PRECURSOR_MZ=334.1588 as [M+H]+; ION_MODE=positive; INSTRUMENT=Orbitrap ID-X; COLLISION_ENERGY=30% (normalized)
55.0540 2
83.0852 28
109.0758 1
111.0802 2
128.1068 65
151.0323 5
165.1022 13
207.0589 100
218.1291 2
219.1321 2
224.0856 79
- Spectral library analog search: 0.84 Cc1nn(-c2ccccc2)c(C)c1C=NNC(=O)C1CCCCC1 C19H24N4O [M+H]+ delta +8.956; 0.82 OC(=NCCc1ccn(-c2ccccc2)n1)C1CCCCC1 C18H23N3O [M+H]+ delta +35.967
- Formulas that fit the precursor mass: C9H25ClFN7OS (+0.4 ppm), C10H23N9S2 (-0.8 ppm), C11H22F3N3O5 (+1.1 ppm), C17H23N3O2S (+1.3 ppm), C14H24FN3O3S (-2.2 ppm); 23 CHNOPSFCl formulas within 5 ppm
- Identify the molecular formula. C17H23N3O2S
- Deduce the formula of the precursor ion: C17H24N3O2S+
- In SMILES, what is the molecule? CCC(=O)Nc1cccc(NC(=S)NC(=O)C2CCCCC2)c1
